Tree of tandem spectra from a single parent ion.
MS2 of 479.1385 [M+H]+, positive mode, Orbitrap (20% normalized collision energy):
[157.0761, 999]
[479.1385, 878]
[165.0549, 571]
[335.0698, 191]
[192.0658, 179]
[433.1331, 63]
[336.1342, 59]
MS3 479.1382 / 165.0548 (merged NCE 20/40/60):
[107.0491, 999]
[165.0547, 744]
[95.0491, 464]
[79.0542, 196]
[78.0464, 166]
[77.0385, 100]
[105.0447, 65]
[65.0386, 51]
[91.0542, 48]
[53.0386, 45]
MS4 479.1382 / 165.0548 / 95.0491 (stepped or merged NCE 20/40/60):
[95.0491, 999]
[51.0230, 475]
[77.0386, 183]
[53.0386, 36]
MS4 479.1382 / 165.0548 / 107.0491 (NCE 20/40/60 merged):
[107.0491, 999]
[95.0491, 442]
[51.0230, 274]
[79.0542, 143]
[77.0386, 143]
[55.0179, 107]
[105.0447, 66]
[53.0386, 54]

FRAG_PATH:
C24H23N4O5S+, minus C15H14N4O2S gives C9H9O3+, minus C3H2O2 gives C6H7O+
C24H23N4O5S+, minus C15H14N4O2S gives C9H9O3+, minus C2H2O2 gives C7H7O+
{"formula": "C24H22N4O5S", "smiles": "O=C(O)COc1cccc(CN(Cc2ccc(-n3cccn3)cc2)S(=O)(=O)c2cccnc2)c1", "name": "Taprenepag"}
